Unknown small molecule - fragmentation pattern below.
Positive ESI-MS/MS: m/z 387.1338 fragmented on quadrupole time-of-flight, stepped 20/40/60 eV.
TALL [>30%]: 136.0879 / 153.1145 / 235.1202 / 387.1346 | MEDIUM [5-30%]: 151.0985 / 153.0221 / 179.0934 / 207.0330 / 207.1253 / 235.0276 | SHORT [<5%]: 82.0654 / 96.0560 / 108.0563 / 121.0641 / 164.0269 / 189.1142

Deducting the [M+H]+ adduct from the precursor gives 387.1338 - 1.0073 = 386.1265 Da.
Formula: C18H19ClN6O2, +1.9 ppm, RDBE 12 (one of 140 candidates at 10 ppm).
Identify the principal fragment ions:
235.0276 C11H8ClN2O2+, loss of C7H12N4
207.0330 C10H8ClN2O+, loss of C8H12N4O
179.0934 C8H11N4O+, loss of C10H9ClN2O
153.1145 C7H13N4+, loss of C11H7ClN2O2
153.0221 C7H6ClN2+, loss of C11H14N4O2
151.0985 C7H11N4+, loss of C11H9ClN2O2
108.0563 C5H6N3+, loss of C13H14ClN3O2
Explained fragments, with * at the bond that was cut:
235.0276 *C(=O)CCc1nc(-c2ccc(Cl)cc2)no1
207.0330 *CCc1nc(-c2ccc(Cl)cc2)no1
179.0934 *C(=O)N1CCC(c2nnc[nH]2)CC1
153.1145 *N1CCC(c2nnc[nH]2)CC1
The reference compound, O=C(CCc1nc(-c2ccc(Cl)cc2)no1)N1CCC(c2nnc[nH]2)CC1, has the formula C18H19ClN6O2.
